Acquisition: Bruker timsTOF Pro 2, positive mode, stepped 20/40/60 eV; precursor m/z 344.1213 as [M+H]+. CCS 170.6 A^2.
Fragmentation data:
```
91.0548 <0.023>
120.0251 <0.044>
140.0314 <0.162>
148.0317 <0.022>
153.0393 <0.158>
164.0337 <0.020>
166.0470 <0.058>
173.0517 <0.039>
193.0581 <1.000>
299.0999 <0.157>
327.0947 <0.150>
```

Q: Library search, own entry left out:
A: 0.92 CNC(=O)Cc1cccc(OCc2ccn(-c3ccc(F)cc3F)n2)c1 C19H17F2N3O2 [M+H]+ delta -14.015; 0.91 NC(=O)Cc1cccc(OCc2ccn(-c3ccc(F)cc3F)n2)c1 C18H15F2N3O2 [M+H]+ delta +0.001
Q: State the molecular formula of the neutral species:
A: C18H15F2N3O2
Q: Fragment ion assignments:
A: 327.0947 C18H13F2N2O2+, 299.0999 C17H13F2N2O+, 193.0581 C10H7F2N2+
Q: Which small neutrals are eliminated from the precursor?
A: H3N (ammonia) to 327.0947, CH3NO (formamide (or NH3 + CO)) to 299.0999
Q: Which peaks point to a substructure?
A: 91.0548 = benzyl/tropylium
Q: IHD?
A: 12
Q: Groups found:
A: amide, benzene ring, pyrazole, aryl fluoride
Q: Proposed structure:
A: NC(=O)Cc1cccc(OCc2ccn(-c3c(F)cccc3F)n2)c1
